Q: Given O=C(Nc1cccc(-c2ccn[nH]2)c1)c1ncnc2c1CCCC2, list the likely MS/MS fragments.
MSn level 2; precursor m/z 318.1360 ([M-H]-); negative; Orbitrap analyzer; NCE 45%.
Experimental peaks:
[133.0764,7][C8H9N2-]  [184.0506,100][C10H6N3O-]  [290.1401,8][C17H16N5-]  [318.1349,6][C18H16N5O-]
